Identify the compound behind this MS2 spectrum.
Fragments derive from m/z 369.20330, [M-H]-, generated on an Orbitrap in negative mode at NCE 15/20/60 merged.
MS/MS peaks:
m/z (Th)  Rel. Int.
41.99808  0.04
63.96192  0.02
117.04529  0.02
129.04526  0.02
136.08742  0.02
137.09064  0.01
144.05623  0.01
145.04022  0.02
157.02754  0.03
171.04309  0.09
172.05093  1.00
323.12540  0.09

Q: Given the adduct [M-H]-, what is the neutral mass? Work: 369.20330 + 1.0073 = 370.2106 Da.
Searched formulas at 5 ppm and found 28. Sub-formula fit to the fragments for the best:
C14H27ClN10 -0.8 ppm, 89%
C19H26N6O2 -3.1 ppm, 92%
C16H35FN2O2S2 -4.9 ppm, 92%
Parsimony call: C19H26N6O2 (-3.1 ppm, RDBE 10) beats C16H35FN2O2S2, which covers the fragments equally but needs more heteroatom kinds.
So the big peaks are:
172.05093 C9H6N3O-, loss of C10H19N3O
41.99808 CNO-, loss of C18H25N5O; cyanate
Output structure CCN1CCN(C2CCN(C(=O)Nc3ccc(C)c4cn[nH]c34)CC2)C1=O, formula C19H26N6O2.
